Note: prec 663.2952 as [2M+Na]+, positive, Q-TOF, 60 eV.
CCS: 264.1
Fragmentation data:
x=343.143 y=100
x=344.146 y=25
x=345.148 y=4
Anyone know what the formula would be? C20H20N2O2.
